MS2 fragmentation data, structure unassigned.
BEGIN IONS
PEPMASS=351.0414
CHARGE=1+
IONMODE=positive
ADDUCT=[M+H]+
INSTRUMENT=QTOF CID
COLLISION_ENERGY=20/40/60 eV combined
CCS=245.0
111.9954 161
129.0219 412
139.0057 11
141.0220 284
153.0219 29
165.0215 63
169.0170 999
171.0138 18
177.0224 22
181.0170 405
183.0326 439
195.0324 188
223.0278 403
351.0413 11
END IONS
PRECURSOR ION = C15H13Cl2N4O2+
FORMULA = C15H12Cl2N4O2
RDBE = 11
GROUPS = amide; pyridine; aryl chloride
SMILES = O=C(Nc1ncccc1Cl)C1CC1C(=O)Nc1ncccc1Cl
